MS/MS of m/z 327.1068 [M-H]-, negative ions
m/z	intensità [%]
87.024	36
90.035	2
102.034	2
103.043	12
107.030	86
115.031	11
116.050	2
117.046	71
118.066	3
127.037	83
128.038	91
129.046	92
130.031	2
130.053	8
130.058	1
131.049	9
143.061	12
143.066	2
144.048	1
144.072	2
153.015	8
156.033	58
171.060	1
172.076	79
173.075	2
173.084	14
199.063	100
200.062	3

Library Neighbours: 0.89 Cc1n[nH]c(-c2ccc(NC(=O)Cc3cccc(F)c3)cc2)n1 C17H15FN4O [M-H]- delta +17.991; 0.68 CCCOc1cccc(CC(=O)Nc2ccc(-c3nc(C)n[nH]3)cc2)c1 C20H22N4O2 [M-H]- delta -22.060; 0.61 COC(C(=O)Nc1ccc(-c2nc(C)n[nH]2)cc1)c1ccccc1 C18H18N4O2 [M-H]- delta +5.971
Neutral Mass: 328.1136
Candidate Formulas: C12H26ClN2O2PS (-0.1 ppm), C17H14F2N4O (+1.6 ppm), C19H20O3S (+2.3 ppm), C12H21FO9 (-8.8 ppm); 63 CHNOPSFCl formulas within 10 ppm
Formula: C17H14F2N4O
Rdbe: 12
Name: 2-(3,4-difluorophenyl)-N-[4-(3-methyl-1H-1,2,4-triazol-5-yl)phenyl]acetamide
Smiles: c1cc(-c2nc(C)n[nH]2)ccc1NC(=O)Cc1ccc(F)c(F)c1
Instrument: Bruker timsTOF Pro 2
Collision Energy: 60 eV
Ccs: 182.1
